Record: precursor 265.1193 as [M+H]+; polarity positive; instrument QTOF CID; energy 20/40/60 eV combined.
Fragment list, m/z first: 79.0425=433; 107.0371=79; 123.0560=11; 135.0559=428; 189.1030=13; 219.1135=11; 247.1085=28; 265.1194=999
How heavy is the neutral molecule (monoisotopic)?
264.1110
Which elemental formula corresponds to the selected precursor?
C13H17N2O4+
Annotated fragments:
135.0559 C7H7N2O+, 107.0371 C6H5NO+, 79.0425 C5H5N+
Peak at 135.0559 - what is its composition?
C7H7N2O+
Interpret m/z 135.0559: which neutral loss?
C6H10O3
Neutral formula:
C13H16N2O4
What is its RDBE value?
7
Groups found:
carboxylic acid, amide, pyridine
What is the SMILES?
C1CC(CNC(=O)c2ccncc2)(C(=O)O)CCO1
